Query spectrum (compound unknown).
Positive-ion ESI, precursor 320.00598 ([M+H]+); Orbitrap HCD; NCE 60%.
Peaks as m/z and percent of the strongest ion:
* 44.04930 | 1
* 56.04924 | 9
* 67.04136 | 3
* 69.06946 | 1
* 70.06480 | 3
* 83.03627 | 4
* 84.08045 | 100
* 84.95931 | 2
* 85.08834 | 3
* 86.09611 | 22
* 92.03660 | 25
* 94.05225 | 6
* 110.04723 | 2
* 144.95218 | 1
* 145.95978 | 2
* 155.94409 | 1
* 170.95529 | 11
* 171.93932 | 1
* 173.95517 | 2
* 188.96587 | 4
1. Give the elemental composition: C10H14BrN3O2S
2. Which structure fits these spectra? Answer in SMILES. Nc1ncc(Br)cc1S(=O)(=O)N1CCCCC1
